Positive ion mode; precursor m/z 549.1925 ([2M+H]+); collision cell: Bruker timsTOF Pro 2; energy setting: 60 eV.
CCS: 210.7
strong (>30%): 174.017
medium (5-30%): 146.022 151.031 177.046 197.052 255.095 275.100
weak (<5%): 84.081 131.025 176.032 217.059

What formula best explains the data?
C12H13F3N2O2
Identify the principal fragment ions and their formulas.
275.100 C12H14F3N2O2+, 197.052 C9H7F2N2O+, 177.046 C9H6FN2O+, 174.017 C7H3F3NO+, 146.022 C6H3F3N+
Output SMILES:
C1CN(C(=O)c2cccnc2C(F)(F)F)C(C)CO1
